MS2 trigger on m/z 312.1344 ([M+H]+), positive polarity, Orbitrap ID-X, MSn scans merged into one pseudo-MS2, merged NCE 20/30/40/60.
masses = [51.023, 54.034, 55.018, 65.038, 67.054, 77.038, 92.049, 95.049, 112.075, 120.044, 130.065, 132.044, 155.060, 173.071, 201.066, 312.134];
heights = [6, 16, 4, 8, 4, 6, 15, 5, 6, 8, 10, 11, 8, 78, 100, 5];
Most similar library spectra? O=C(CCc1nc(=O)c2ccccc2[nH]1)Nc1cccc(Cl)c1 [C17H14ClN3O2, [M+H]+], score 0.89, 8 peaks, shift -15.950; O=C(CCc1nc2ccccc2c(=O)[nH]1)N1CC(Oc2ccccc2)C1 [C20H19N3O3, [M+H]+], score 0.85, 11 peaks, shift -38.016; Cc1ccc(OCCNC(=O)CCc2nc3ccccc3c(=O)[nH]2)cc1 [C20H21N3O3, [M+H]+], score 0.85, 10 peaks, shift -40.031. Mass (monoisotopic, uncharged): 311.1270. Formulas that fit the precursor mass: C17H17N3O3 (+0.4 ppm), C11H23Cl2N5O (-2.7 ppm), C13H21F3NO2P (+3.0 ppm), C14H18FN3O4 (-3.2 ppm), C12H17F4N3O2 (+4.6 ppm); 19 CHNOPSFCl formulas within 5 ppm. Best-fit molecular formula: C17H17N3O3. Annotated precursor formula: C17H18N3O3+. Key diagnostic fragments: 77.038 = phenyl. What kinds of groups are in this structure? amide; benzene ring; furan; pyrimidine. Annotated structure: O=C(CCc1nc(=O)c2ccccc2[nH]1)NCCc1ccco1.
